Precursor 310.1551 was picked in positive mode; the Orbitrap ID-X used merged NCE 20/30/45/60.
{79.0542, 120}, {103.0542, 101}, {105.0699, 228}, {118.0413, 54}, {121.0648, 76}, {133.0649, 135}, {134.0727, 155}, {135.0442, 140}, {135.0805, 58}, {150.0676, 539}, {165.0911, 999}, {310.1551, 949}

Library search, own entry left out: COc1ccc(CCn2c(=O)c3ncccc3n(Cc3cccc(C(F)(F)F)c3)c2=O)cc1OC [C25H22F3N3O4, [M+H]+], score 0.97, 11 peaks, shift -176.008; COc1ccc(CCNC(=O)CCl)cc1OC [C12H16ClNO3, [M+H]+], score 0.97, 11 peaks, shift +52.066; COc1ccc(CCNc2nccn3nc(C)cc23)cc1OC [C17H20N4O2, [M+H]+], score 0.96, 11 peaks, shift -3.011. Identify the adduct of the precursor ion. [M+H]+. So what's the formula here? C18H19N3O2. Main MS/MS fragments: 165.0911 C10H13O2+; 150.0676 C9H10O2+; 135.0442 C8H7O2+; 134.0727 C9H10O+; 133.0649 C9H9O+; 105.0699 C8H9+; 103.0542 C8H7+; 79.0542 C6H7+. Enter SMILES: COc1ccc(CCNc2cnc3ccccc3n2)cc1OC.
